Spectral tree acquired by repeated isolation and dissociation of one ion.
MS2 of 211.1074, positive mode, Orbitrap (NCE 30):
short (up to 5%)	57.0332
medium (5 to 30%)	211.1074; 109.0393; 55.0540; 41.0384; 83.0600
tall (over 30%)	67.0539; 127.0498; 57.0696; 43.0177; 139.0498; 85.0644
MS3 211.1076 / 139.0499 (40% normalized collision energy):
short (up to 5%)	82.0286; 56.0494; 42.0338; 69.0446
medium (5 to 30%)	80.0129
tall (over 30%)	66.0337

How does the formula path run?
C10H15N2O3+, minus C4H8O gives C6H7N2O2+
ADDUCT	[M+H]+
FORMULA	C10H14N2O3
NAME	3-methyl-1-(oxan-4-yl)-1H-pyrazole-4-carboxylic acid
SMILES	Cc1nn(C2CCOCC2)cc1C(=O)O
